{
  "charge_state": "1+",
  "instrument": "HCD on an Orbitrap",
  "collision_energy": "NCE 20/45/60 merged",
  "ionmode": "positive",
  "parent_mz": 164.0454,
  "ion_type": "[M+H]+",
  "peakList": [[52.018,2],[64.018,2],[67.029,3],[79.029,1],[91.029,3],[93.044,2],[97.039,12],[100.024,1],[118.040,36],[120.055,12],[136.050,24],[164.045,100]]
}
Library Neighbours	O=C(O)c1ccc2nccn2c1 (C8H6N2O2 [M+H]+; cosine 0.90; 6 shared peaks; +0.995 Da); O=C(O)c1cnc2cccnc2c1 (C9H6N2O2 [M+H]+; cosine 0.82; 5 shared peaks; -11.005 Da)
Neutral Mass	163.0382
Candidate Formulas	C7H5N3O2 (-0.3 ppm)
Formula	C7H5N3O2
Fragments	136.050 C6H6N3O+, 120.055 C6H6N3+, 118.040 C6H4N3+
Name	IMIDAZO[1,2-A]PYRIMIDINE-6-CARBOXYLIC ACID
Smiles	O=C(O)c1cnc2nccn2c1
